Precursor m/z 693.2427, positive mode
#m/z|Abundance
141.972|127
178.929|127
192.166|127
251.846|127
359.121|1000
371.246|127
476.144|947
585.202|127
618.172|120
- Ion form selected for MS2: [2M+Na]+
- Theoretical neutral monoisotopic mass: 335.1270
- Provide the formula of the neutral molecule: C19H17N3O3
- Calculated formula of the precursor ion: C38H34N6NaO6+
- MS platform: Bruker timsTOF Pro 2
- CE: 40 eV
- Collision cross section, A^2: 243.9
